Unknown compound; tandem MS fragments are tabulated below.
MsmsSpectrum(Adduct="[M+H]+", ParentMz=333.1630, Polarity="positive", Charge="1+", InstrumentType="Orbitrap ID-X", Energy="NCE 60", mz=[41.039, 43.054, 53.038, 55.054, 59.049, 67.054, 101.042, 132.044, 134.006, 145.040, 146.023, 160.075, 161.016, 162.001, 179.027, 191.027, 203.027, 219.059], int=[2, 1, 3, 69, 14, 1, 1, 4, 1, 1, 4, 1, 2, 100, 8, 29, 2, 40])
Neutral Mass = 332.1558
Fragments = 219.059 C11H11N2OS+; 191.027 C9H7N2OS+; 162.001 C8H4NOS+; 59.049 C3H7O+; 55.054 C4H7+
Formula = C18H24N2O2S
Smiles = CC(C)OCCCn1c(SCC2CC2)nc2ccccc2c1=O
